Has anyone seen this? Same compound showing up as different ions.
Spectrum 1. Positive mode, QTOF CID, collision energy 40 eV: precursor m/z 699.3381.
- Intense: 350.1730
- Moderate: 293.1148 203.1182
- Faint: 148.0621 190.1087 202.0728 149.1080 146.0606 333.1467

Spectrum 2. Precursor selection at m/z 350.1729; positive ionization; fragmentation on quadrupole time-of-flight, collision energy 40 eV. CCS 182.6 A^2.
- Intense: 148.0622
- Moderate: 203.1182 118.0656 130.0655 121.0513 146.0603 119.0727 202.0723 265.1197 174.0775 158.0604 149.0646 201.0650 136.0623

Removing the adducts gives 349.1654 from 699.3381 as [2M+H]+, 349.1656 from 350.1729 as [M+H]+.
{"formula": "C18H19N7O", "fragments": "from the [M+H]+ precursor, 203.1182 C12H15N2O+; 148.0622 C6H6N5+; 130.0655 C9H8N+; 121.0513 C5H5N4+; 118.0656 C8H8N+", "smiles": "O=C1CC(CNc2nccn3cnnc23)C(c2cccnc2)N1C1CC1"}
